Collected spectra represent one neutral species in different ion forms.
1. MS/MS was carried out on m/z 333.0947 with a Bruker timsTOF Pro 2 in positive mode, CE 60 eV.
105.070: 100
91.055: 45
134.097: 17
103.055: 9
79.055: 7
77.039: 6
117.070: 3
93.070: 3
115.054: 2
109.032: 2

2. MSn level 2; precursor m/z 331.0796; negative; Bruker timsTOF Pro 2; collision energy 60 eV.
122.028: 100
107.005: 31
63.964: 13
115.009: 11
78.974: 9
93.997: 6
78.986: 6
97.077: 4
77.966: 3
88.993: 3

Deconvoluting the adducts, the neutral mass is 332.0874 from 333.0947 as [M+H]+, 332.0869 from 331.0796 as [M-H]-.
Question: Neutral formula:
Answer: C13H20N2O4S2
Question: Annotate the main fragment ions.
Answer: from the [M-H]- precursor, 122.028 C3H8NO2S-, 115.009 C4H5NOS-, 107.005 C2H5NO2S-, 78.974 HNO2S-, 63.964 O2S-
Question: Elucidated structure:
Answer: CS(=O)(=O)N1CCC(NS(=O)(=O)Cc2ccccc2)CC1
